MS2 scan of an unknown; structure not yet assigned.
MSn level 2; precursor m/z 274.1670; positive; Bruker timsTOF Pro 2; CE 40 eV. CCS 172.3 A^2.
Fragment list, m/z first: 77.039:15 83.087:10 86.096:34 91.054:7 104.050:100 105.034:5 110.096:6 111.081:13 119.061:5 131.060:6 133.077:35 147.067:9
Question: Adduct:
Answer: [M+H]+
Question: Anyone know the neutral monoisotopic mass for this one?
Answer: 273.1590
Question: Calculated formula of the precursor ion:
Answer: C14H20N5O+
Question: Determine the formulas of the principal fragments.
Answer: 147.067 C7H7N4+, 111.081 C7H11O+, 110.096 C7H12N+, 86.096 C5H12N+, 77.039 C6H5+
Question: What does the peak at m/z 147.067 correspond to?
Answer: C7H7N4+
Question: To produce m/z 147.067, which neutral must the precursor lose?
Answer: C7H13NO
Question: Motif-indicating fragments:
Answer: 77.039 = phenyl
Question: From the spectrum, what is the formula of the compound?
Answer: C14H19N5O
Question: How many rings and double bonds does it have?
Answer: 8
Question: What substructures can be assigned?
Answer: amide, benzene ring
Question: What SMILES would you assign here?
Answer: C(C(=O)NC(C)(C)CC)n1nnc(-c2ccccc2)n1
